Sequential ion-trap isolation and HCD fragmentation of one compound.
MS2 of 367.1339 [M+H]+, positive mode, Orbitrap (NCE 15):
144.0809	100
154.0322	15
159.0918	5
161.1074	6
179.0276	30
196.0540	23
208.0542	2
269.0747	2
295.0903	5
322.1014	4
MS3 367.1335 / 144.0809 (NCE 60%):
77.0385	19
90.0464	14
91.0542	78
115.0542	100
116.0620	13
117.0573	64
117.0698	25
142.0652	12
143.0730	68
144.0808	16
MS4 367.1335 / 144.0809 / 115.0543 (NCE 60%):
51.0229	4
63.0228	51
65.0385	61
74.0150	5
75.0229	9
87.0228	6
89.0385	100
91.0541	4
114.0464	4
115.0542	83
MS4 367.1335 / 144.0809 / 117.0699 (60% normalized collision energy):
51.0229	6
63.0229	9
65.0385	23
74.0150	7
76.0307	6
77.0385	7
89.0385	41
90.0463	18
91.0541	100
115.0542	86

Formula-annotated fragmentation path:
C18H19N6OS+, minus C8H9N5OS gives C10H10N+, minus CH3N gives C9H7+
C18H19N6OS+, minus C8H9N5OS gives C10H10N+, minus CHN gives C9H9+
FORMULA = C18H18N6OS
NAME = N-[2-(1H-indol-3-yl)ethyl]-4,5-dimethyl-2-(1H-tetrazol-1-yl)thiophene-3-carboxamide
SMILES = Cc1sc(-n2cnnn2)c(C(=O)NCCc2c[nH]c3ccccc23)c1C
